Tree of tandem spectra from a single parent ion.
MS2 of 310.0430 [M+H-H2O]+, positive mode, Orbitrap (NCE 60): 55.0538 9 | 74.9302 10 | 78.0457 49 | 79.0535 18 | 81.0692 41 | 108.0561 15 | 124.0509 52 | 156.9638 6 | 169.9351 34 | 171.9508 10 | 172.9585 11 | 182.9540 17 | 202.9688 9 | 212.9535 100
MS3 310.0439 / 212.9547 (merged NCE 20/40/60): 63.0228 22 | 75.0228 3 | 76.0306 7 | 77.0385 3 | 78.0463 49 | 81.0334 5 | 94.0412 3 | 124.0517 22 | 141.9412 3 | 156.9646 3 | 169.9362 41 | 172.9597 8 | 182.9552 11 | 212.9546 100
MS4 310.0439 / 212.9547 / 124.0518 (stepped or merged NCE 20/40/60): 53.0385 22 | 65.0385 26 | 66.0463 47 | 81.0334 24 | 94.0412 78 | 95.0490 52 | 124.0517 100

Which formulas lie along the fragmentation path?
C14H17BrNO2+, minus C6H11N gives C8H6BrO2+
- Provide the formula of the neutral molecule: C14H18BrNO3
- Translate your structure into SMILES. COc1ccc(Br)c(C(=O)NCC2(O)CCCC2)c1
